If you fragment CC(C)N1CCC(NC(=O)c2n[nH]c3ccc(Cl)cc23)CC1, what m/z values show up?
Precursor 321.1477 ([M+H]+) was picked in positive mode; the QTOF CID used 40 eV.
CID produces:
321.1473   5%; 262.0742   3%; 179.0013   26%; 178.0172   5%; 126.1283   100%
124.1124   4%; 84.0810   40%; 82.0657   2%
Collision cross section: 177.1
